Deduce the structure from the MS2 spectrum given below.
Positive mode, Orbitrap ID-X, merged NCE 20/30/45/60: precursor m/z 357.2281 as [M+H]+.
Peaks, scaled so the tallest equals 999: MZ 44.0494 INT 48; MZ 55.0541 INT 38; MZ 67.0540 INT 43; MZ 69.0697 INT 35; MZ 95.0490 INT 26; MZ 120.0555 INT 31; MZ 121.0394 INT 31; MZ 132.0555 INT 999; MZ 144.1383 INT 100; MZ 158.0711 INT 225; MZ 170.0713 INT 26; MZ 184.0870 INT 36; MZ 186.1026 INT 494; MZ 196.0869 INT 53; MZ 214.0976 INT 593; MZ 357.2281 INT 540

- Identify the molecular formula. C20H28N4O2
- Write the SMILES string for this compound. CC(C)C1CN(C(=O)C2CCN(c3ccc(C#N)cn3)CC2)CCCO1
